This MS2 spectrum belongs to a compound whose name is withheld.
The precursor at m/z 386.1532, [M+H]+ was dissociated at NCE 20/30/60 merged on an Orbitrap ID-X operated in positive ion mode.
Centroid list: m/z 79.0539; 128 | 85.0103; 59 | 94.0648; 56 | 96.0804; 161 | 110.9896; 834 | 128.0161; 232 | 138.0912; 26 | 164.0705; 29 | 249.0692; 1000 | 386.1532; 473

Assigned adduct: [M+H]+. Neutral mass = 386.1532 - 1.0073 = 385.1459 Da.
Elemental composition C20H23N3O3S (-0.2 ppm, RDBE 11), picked from 54 formulas within 5 ppm.
Fragments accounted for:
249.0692 C12H13N2O2S+, loss of C8H11NO
128.0161 C5H6NOS+, loss of C15H18N2O2
110.9896 C5H3OS+, loss of C15H21N3O2
96.0804 C6H10N+, loss of C14H14N2O3S
79.0539 C6H7+, loss of C14H17N3O3S
Fragment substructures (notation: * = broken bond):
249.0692 *C(=O)N1CC2CC(NC(=O)c3cccs3)C1C2
128.0161 *NC(=O)c1cccs1
110.9896 *C(=O)c1cccs1
96.0804 *C1CC2CC1N(*)C2
Structure: N(C(=O)N1CC2CC(NC(=O)c3cccs3)C1C2)c1cc(C)ccc1OC (C20H23N3O3S).
